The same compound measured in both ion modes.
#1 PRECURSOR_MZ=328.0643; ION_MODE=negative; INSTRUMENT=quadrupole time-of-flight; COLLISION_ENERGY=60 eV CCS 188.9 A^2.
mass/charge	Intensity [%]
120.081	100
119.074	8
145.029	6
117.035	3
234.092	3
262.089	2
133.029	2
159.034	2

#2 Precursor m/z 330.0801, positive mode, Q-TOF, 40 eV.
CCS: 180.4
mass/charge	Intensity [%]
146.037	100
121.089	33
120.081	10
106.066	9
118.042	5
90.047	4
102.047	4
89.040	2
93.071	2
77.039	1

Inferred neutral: 329.0716 from 328.0643 as [M-H]-, 329.0728 from 330.0801 as [M+H]+
FORMULA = C17H15NO4S
FRAGMENTS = from the [M-H]- precursor, 145.029 C9H5O2-; 120.081 C8H10N-; 117.035 C8H5O-
SMILES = Cc1cc(C)cc(NS(=O)(=O)c2ccc3oc(=O)ccc3c2)c1
